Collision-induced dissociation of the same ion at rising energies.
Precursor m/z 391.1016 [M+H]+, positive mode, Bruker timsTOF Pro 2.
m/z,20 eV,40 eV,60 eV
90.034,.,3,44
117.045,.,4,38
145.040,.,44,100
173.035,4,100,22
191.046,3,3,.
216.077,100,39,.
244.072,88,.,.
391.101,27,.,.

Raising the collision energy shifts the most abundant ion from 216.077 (C11H10N3O2+) to 145.040 (C8H5N2O+).
Q: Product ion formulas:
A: 244.072 C12H10N3O3+, 216.077 C11H10N3O2+, 145.040 C8H5N2O+, 117.045 C7H5N2+
Q: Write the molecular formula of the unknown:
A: C18H13F3N4O3
Q: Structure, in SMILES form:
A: CN(CC(=O)Nc1ccc(F)c(F)c1F)C(=O)c1n[nH]c(=O)c2ccccc12
